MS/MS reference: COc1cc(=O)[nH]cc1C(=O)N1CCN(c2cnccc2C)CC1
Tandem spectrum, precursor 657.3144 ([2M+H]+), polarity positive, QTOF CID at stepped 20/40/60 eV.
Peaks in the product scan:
98.0960 3
152.0362 8
178.1351 28
179.1316 11
329.1603 100
